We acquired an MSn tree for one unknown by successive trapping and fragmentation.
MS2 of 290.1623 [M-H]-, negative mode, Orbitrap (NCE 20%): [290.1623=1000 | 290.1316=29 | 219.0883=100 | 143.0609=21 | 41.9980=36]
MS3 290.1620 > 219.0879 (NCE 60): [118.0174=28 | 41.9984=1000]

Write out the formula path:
C14H20N5O2- -(C4H9N)-> C10H11N4O2-
{"formula": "C14H21N5O2", "smiles": "O=C(Nc1ccnc(C(=O)N(C)C)c1)N1CC(N(C)C)C1"}
